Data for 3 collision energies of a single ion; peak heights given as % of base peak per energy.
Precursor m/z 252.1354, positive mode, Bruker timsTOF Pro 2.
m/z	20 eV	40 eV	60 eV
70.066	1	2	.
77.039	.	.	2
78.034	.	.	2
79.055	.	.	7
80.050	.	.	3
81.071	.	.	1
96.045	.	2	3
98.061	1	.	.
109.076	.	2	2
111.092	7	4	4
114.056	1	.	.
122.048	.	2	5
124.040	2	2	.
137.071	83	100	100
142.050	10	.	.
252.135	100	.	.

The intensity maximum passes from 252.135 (C12H18N3O3+) at low energy to 137.071 (C7H9N2O+) at high energy.
adduct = [M+H]+
fragments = 142.050 C6H8NO3+, 137.071 C7H9N2O+
formula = C12H17N3O3
smiles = Cc1nn(C)c(C)c1C(=O)N1CCC(C(=O)O)C1
name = 1-(1,3,5-trimethyl-1H-pyrazole-4-carbonyl)pyrrolidine-3-carboxylic acid
